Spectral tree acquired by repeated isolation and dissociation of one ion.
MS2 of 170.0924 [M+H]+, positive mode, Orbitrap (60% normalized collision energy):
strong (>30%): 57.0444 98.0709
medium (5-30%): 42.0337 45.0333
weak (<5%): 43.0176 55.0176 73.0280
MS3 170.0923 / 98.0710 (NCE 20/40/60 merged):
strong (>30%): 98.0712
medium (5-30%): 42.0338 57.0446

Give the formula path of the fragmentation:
C7H12N3O2+, minus C3H4O2 gives C4H8N3+
Assigned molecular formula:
C7H11N3O2
Top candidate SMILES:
Cc1nc(C)n(CCC(=O)O)n1
